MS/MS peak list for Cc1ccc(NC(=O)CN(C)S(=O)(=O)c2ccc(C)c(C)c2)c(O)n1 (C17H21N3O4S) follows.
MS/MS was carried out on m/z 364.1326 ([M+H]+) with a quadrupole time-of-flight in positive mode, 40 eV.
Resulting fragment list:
```
77.0394 Th / 3 "C6H5+"
79.0546 Th / 4
103.0546 Th / 3 "C8H7+"
105.0703 Th / 100 "C8H9+"
123.0808 Th / 2
124.0636 Th / 4 "C6H8N2O+"
125.0714 Th / 4 "C6H9N2O+"
133.0767 Th / 6 "C8H9N2+"
135.0561 Th / 2 "C7H7N2O+"
137.0716 Th / 13 "C7H9N2O+"
169.0324 Th / 58 "C8H9O2S+"
212.0746 Th / 7 "C10H14NO2S+"
```
